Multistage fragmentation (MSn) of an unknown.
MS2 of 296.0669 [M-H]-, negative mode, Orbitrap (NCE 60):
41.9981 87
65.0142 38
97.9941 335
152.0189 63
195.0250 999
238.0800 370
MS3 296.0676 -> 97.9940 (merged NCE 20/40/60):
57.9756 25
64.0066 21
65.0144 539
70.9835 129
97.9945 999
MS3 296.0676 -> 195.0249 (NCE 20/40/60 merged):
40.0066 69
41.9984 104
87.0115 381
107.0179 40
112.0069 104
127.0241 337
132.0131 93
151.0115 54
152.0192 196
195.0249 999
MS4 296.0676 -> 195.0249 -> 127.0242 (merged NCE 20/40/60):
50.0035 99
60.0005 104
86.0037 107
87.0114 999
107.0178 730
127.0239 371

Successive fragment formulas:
C13H12F2N3OS- -(C10H10F2NO)-> C3H2N2S-
1. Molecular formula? C13H13F2N3OS
2. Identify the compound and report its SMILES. CCCNc1c(F)cc(C(=O)Nc2nccs2)cc1F
3. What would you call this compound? 3,5-difluoro-4-(propylamino)-N-(1,3-thiazol-2-yl)benzamide
